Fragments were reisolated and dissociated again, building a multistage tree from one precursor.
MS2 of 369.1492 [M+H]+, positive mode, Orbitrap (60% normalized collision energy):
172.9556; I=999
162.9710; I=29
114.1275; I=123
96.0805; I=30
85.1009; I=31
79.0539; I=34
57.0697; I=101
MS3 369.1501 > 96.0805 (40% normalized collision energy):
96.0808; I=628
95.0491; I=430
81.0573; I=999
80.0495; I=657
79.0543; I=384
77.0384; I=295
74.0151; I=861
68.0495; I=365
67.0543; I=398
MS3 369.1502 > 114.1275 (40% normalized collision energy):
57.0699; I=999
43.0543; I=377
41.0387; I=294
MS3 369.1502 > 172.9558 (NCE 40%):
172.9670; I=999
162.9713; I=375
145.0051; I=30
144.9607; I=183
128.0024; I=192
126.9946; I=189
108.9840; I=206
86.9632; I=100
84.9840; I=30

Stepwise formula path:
C19H27Cl2N2O+ -(C13H17Cl2NO)-> C6H10N+
C19H27Cl2N2O+ -(C12H11Cl2NO)-> C7H16N+
C19H27Cl2N2O+ -(C12H24N2)-> C7H3Cl2O+
Formula: C19H26Cl2N2O
Smiles: C(C)(C)(C)CCN1CC2C(CNC(=O)c3cc(Cl)cc(Cl)c3)C2C1
